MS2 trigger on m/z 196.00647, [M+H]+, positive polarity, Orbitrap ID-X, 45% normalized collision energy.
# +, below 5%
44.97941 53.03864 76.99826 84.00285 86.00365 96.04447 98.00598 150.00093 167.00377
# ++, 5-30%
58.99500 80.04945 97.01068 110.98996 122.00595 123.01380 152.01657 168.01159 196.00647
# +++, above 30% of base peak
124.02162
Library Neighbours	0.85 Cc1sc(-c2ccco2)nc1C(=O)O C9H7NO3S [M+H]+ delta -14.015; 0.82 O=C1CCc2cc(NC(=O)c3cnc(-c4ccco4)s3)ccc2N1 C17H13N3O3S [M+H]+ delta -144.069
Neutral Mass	194.9990
Candidate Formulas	C8H5NO3S (+0.9 ppm), C6H7F2NS2 (+2.0 ppm), C5H6FNO4S (-4.9 ppm); 4 CHNOPSFCl formulas within 5 ppm
Formula	C8H5NO3S
Precursor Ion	C8H6NO3S+
Rdbe	7
Smiles	O=C(O)c1cnc(-c2ccoc2)s1
